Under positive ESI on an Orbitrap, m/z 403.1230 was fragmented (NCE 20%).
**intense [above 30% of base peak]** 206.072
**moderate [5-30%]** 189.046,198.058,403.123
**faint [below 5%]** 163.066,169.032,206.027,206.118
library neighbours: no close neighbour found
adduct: [M+H]+
neutral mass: 402.1162
formula: C19H19FN4O3S
fragments: 206.072 C10H9FN3O+; 198.058 C9H12NO2S+; 189.046 C10H6FN2O+
rdbe: 12
smiles: CNS(=O)(=O)c1cccc(C(C)NC(=O)c2cn[nH]c2-c2ccccc2F)c1
